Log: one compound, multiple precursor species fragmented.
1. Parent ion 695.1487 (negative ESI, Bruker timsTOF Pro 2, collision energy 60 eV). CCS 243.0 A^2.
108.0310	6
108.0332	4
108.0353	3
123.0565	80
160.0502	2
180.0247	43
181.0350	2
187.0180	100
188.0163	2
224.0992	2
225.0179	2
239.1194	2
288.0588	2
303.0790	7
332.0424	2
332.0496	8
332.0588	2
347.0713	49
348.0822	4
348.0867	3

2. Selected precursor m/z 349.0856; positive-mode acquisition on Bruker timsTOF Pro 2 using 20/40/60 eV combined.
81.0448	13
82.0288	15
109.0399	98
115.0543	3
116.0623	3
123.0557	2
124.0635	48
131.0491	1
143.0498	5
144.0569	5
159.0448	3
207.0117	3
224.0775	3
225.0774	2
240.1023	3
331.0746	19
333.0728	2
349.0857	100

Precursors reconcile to 348.0780 from 695.1487 as [2M-H]-; 348.0783 from 349.0856 as [M+H]+.
Which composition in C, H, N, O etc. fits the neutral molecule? C16H16N2O5S
Peak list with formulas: from the [2M-H]- precursor, 187.0180 C6H7N2O3S-; 123.0565 C6H7N2O-; 108.0332 C5H4N2O-
Structure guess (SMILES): COc1ccc(NS(=O)(=O)c2cc(C(=O)O)cc3c2CCC3)cn1
